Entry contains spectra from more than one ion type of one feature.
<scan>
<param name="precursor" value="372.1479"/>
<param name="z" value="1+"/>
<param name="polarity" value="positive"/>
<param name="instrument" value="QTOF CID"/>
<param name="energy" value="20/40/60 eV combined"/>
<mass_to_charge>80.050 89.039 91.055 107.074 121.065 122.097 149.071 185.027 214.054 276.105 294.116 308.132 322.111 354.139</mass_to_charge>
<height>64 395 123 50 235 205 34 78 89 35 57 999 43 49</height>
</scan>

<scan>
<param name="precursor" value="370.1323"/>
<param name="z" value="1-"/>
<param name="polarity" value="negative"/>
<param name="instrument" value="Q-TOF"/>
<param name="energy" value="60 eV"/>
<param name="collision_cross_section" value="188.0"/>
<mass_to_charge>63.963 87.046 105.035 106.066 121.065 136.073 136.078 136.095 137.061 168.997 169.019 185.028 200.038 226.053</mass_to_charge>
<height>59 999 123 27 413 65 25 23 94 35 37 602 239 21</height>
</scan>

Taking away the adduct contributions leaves 371.1406 from 372.1479 as [M+H]+, 371.1396 from 370.1323 as [M-H]-.
Which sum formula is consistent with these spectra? C17H25NO6S. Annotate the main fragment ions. from the [M+H]+ precursor, 308.132 C16H22NO3S+, 122.097 C8H12N+, 121.065 C8H9O+, 91.055 C7H7+, 89.039 C7H5+. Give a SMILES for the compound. C1CN(S(=O)(=O)c2cccc(COC)c2)CCC1(O)C(C)(C)C(=O)O.
